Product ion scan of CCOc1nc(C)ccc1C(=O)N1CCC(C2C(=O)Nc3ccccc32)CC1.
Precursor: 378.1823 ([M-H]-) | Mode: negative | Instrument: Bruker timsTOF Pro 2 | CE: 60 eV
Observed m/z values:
116.0499 6 C8H6N-
130.0658 3 C9H8N-
131.0377 86 C8H5NO-
132.0454 15 C8H6NO-
158.0616 100 C10H8NO-
170.0608 3 C11H8NO-
171.0690 3 C11H9NO-
177.0664 7 C9H9N2O2-
181.0767 2 C12H9N2-
215.1197 46 C13H15N2O-
Ion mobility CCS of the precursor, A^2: 198.7
